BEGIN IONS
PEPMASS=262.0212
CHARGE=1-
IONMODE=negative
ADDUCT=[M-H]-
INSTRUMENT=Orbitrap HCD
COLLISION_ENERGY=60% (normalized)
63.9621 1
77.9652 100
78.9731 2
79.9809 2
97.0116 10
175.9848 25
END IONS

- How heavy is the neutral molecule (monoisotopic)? 263.0286
- Precursor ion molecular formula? C9H12NO4S2-
- Which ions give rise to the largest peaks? 175.9848 C5H6NO2S2-, 97.0116 C5H5S-, 77.9652 NO2S-
- Loss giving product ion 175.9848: C4H6O2
- What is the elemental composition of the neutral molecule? C9H13NO4S2
- What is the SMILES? Cc1ccsc1S(=O)(=O)NC(C)CC(=O)O
